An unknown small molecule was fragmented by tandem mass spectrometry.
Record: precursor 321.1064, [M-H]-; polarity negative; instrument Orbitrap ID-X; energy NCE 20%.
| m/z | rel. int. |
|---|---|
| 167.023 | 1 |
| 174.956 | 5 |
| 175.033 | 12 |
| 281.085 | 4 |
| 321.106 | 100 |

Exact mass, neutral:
322.1140
Precursor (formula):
C19H17N2OS-
Which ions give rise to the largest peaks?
175.033 C9H7N2S-
Composition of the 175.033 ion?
C9H7N2S-
State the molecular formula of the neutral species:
C19H18N2OS
Functional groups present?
amide, benzene ring, thiazole
What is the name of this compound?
2-phenyl-N-(4-phenyl-1,3-thiazol-2-yl)butanamide
What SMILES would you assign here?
CCC(C(=O)Nc1nc(-c2ccccc2)cs1)c1ccccc1
